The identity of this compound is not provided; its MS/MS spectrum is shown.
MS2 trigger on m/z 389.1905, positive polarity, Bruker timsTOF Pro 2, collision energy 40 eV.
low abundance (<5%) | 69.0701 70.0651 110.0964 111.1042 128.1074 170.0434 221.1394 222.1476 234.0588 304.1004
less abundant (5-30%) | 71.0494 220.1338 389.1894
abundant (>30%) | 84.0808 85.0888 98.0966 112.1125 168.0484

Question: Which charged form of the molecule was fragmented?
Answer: [M+H]+
Question: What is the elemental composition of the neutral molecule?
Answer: C21H28N2O3S
Question: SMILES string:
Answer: c1(COc2ccc(OCCN3CCCCC3)cc2)csc(C2CCCO2)n1
Question: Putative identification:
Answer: 1-[2-(4-{[2-(oxolan-2-yl)-1,3-thiazol-4-yl]methoxy}phenoxy)ethyl]piperidine
